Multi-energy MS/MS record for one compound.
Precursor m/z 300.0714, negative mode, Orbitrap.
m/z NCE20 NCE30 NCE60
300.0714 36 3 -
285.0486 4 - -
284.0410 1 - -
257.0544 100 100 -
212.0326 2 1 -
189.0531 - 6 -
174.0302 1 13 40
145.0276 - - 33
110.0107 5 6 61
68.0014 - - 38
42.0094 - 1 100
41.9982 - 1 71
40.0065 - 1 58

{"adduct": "[M-H]-", "fragments": "145.0276 C7H4F3-; 110.0107 C2N5O-; 41.9982 CNO-", "formula": "C11H10F3N5O2", "smiles": "COC(C(=O)Nc1nn[nH]n1)c1ccccc1C(F)(F)F"}
